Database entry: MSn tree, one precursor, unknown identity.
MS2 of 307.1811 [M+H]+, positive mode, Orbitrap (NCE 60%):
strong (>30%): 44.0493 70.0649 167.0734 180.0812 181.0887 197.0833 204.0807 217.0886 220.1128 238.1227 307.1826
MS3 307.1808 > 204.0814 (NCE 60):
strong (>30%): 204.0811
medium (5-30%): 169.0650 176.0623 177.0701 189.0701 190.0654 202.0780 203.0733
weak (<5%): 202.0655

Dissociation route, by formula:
C20H23N2O+ -(C5H13NO)-> C15H10N+
Question: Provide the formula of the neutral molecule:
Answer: C20H22N2O
Question: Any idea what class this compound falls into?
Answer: Indoles
Question: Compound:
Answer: Koumine
Question: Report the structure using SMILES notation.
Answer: C=CC12CN(C)C3CC14C(=Nc1ccccc14)C1CC2C3CO1
Question: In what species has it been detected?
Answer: Gelsemium elegans
